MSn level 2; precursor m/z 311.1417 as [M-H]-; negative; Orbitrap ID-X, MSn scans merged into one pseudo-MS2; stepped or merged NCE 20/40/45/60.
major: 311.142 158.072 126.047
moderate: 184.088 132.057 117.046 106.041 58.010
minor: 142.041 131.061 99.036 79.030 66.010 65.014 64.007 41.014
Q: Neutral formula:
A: C16H17FN6
Q: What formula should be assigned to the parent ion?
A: C16H16FN6-
Q: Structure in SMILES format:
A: Cc1ncnc(N2CCN(c3nc4ccccc4[nH]3)CC2)c1F
